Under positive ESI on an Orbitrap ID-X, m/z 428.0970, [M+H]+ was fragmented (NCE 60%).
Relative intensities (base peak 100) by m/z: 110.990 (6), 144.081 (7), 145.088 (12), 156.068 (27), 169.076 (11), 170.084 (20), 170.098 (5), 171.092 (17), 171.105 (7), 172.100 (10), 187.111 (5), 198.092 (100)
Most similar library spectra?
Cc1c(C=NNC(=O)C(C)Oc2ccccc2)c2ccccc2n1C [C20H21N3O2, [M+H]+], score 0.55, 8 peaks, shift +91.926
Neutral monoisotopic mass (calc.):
427.0895
Which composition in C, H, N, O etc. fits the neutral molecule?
C21H22BrN3O2
Fragment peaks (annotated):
172.100 C11H12N2+; 171.092 C11H11N2+; 170.084 C11H10N2+; 169.076 C11H9N2+; 156.068 C10H8N2+; 145.088 C10H11N+; 144.081 C10H10N+
Annotation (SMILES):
Cc1cc(Br)cc(C)c1OCC(=O)NN=Cc1c(C)n(C)c2ccccc12
